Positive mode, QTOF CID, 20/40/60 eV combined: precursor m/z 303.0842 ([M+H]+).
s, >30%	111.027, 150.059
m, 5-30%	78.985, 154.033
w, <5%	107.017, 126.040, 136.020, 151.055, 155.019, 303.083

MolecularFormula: C12H18N2O3S2. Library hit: 3-methyl-1,1-dioxo-N-[2-(thiophen-2-yl)ethyl]-1lambda6-thiomorpholine-4-carboxamide. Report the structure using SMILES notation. CC1CS(=O)(=O)CCN1C(=O)NCCc1cccs1.
